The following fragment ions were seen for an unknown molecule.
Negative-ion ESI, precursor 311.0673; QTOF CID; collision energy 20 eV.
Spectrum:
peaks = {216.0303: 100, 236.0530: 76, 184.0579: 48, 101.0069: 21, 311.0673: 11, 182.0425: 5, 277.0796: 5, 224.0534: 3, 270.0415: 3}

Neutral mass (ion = [M-H]-): 311.0673 + 1.0073 = 312.0746 Da.
Accurate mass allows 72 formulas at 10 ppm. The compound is C14H14F2N2O2S (+0.5 ppm, 8 rings plus double bonds).
Assign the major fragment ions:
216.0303 C9H8F2NOS-, loss of C5H5NO
184.0579 C9H8F2NO-, loss of C5H5NOS
182.0425 C9H6F2NO-, loss of C5H7NOS
101.0069 C4H5OS-, loss of C10H8F2N2O
Spectrum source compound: Cc1nocc1CSCC(=O)NCc1cc(F)cc(F)c1, C14H14F2N2O2S.
Alternative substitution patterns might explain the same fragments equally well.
